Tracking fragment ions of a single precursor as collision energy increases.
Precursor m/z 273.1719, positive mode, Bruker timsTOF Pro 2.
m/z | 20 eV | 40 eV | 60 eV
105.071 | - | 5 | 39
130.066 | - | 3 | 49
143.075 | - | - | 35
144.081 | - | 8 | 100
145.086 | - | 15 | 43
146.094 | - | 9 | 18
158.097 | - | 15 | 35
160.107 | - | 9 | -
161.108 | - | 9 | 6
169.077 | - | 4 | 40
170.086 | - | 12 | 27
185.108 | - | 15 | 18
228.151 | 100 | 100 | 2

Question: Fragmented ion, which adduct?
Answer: [M+H]+
Question: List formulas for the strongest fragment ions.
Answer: 228.151 C14H18N3+; 185.108 C12H13N2+; 170.086 C11H10N2+; 169.077 C11H9N2+; 105.071 C8H9+
Question: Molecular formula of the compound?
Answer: C15H20N4O
Question: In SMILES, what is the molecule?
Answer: Cc1cc(C)cc(-n2nc(NC(C)C(N)=O)cc2C)c1
